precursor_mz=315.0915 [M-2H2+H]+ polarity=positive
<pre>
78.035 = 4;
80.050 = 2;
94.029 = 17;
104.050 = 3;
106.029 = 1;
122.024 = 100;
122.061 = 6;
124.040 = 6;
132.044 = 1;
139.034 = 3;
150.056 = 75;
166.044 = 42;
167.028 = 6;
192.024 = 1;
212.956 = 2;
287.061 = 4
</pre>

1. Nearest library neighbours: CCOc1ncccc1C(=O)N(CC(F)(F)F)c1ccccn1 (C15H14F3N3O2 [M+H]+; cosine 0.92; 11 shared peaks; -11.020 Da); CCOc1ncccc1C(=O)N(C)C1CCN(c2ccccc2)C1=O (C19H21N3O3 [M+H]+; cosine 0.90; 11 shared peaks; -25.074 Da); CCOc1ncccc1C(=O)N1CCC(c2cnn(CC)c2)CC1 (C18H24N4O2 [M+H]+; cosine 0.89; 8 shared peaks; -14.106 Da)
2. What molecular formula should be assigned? C15H18N4O2S
3. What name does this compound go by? 2-ethoxy-N-{5-methyl-4H,5H,6H,7H-[1,3]thiazolo[5,4-c]pyridin-2-yl}pyridine-3-carboxamide
4. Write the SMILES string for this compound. CCOc1ncccc1C(=O)Nc1nc2c(s1)CN(C)CC2
5. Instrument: Bruker timsTOF Pro 2
6. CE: 40 eV
7. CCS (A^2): 169.6
